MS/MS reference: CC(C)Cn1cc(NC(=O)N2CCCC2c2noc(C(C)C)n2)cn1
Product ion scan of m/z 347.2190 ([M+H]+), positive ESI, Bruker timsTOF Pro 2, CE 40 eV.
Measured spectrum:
110.0357[100] "C4H4N3O+",70.0656[73] "C4H8N+",166.0983[56] "C8H12N3O+",165.1033[11] "C9H13N2O+",138.0669[11] "C6H8N3O+",208.1086[6] "C10H14N3O2+",95.0611[4] "C5H7N2+",68.0498[2] "C4H6N+"
CCS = 193.4
